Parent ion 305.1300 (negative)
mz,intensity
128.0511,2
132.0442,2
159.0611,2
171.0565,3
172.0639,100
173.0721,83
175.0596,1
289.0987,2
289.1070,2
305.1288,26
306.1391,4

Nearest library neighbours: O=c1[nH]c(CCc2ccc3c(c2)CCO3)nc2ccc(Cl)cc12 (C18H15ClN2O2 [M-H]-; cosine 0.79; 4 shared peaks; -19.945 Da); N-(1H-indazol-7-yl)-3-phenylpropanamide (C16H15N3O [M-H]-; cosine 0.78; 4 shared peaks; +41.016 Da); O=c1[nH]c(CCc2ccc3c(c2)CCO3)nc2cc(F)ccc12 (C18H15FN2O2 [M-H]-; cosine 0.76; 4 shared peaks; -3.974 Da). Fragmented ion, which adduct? [M-H]-. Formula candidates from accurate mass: C19H18N2O2 (+1.5 ppm), C17H23O3P (-3.9 ppm), C9H19FN8OS (-4.5 ppm); 33 CHNOPSFCl formulas within 10 ppm. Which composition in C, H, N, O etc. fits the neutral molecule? C19H18N2O2. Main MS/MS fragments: 173.0721 C10H9N2O-; 172.0639 C10H8N2O-; 171.0565 C10H7N2O-. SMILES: Cc1ccc2nc(CCc3ccc4c(c3)CCO4)[nH]c(=O)c2c1. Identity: 2-[2-(2,3-dihydro-1-benzofuran-5-yl)ethyl]-6-methyl-3,4-dihydroquinazolin-4-one. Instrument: Bruker timsTOF Pro 2. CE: 40 eV. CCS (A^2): 179.9.
